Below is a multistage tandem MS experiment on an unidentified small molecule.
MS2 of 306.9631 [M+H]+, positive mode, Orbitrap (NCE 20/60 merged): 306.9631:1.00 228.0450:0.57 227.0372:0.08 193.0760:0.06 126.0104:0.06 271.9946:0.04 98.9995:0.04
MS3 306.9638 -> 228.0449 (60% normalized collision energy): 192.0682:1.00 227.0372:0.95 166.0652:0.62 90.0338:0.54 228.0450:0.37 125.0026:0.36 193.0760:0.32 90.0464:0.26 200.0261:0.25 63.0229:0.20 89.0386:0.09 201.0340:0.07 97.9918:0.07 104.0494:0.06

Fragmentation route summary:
C13H9BrClN2+ -(Br)-> C13H9ClN2+
Q: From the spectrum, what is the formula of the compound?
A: C13H8BrClN2
Q: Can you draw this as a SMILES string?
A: Clc1ccc2nc(-c3cccc(Br)c3)[nH]c2c1
